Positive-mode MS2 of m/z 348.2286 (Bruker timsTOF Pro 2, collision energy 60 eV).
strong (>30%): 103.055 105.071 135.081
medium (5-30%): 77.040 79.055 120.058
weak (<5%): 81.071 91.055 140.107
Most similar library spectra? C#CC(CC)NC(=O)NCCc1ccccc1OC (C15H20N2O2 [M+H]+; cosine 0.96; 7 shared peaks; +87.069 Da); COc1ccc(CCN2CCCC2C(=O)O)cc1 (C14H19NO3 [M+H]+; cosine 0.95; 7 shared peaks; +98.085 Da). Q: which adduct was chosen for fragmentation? [M+H]+. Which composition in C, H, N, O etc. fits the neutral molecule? C19H29N3O3. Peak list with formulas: 135.081 C9H11O+; 105.071 C8H9+; 103.055 C8H7+. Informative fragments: 91.055 = benzyl/tropylium; 77.040 = phenyl. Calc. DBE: 7. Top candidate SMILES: CNC(=O)C1CCC(NC(=O)N(C)CCc2ccccc2OC)CC1.
